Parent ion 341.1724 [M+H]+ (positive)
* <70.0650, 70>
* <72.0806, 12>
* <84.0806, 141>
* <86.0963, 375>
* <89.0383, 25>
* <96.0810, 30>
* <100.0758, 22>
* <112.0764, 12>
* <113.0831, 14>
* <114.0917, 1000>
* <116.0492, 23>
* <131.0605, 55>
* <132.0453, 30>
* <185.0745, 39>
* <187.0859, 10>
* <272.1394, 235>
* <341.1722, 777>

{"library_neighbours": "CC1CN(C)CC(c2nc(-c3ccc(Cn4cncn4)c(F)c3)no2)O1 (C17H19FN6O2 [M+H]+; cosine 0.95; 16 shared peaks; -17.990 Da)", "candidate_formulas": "C15H29ClO6 (-0.4 ppm), C17H20N6O2 (+1.0 ppm), C16H24N2O6 (+5.0 ppm), C11H25ClN6O4 (+7.5 ppm), C16H27F3O2S (-9.6 ppm); 47 CHNOPSFCl formulas within 10 ppm", "formula": "C17H20N6O2", "rdbe": "11", "smiles": "CC1CN(C)CC(c2nc(-c3ccc(Cn4cncn4)cc3)no2)O1", "name": "(2R,6R)-2,4-dimethyl-6-(3-{4-[(1H-1,2,4-triazol-1-yl)methyl]phenyl}-1,2,4-oxadiazol-5-yl)morpholine", "instrument": "Bruker timsTOF Pro 2", "collision_energy": "20/40/60 eV combined", "ccs": "199.3"}
